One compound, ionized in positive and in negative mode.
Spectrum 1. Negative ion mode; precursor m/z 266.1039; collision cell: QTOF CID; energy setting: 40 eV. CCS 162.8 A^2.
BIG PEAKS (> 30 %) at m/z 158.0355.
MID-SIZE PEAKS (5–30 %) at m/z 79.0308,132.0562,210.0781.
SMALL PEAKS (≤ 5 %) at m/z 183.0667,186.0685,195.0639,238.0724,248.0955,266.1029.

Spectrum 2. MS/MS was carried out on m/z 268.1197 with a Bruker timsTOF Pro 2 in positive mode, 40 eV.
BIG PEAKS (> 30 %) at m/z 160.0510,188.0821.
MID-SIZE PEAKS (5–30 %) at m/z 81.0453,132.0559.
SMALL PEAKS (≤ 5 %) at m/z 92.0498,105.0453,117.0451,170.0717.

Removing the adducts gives 267.1112 from 266.1039 as [M-H]-, 267.1124 from 268.1197 as [M+H]+.
{"formula": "C14H13N5O", "fragments": "from the [M+H]+ precursor, 188.0821 C10H10N3O+; 160.0510 C8H6N3O+; 132.0559 C7H6N3+; 81.0453 C4H5N2+", "smiles": "CCn1c(NC(=O)c2ccncn2)nc2ccccc21"}
